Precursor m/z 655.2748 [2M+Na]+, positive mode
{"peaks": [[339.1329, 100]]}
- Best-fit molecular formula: C17H20N2O4
- Instrument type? Bruker timsTOF Pro 2
- CE: stepped 20/40/60 eV
- Collision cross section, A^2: 265.4
